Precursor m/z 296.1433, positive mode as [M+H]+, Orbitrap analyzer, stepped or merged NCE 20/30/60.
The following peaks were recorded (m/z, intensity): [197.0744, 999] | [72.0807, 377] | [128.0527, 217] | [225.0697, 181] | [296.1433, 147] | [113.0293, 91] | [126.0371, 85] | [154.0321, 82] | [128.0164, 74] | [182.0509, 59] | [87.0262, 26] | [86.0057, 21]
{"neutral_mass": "295.1354", "precursor_ion": "C14H22N3O2S+", "fragments": "225.0697 C10H13N2O2S+; 197.0744 C9H13N2OS+; 182.0509 C8H10N2OS+; 154.0321 C7H8NOS+; 128.0527 C6H10NS+; 126.0371 C6H8NS+; 113.0293 C5H7NS+; 72.0807 C4H10N+", "neutral_losses": "C4H9N (pyrrolidine) to 225.0697", "formula": "C14H21N3O2S", "rdbe": "6", "groups": "amide; pyrrolidine; thiazole", "smiles": "CC(NC(=O)c1cnc(C(C)C)s1)C(=O)N1CCCC1"}
